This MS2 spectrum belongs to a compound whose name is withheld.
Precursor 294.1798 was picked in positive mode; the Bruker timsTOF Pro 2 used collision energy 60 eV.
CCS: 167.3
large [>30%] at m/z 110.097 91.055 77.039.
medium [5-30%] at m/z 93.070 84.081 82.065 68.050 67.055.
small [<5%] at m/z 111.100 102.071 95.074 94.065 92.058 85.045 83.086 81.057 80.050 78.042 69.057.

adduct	[M+H]+
formula	C13H22F3N3O
smiles	C12CCC(CC(NC(=O)NC(C(C)C)C(F)(F)F)C1)N2
